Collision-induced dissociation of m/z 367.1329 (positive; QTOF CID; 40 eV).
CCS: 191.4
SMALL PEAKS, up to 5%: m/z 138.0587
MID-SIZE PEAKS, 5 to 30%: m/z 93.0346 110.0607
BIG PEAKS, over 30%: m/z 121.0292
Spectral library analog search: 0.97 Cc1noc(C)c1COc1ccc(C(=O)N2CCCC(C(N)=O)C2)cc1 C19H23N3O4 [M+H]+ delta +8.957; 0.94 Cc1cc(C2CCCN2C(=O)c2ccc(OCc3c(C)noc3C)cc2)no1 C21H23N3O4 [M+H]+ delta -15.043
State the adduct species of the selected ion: [M+H]+
What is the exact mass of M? 366.1249
Possible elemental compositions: C17H22N2O5S (+1.9 ppm), C11H23N6O4PS (+4.7 ppm), C17H22F4O2S (-5.6 ppm), C14H24Cl2N4O3 (+8.4 ppm), C11H20F2N8S2 (+9.8 ppm); 113 CHNOPSFCl formulas within 10 ppm
Composition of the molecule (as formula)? C17H22N2O5S
Precursor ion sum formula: C17H23N2O5S+
Substructures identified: amide; sulfone; benzene ring
Annotated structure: Cc1noc(C)c1COc1ccc(C(=O)NCCCS(C)(=O)=O)cc1
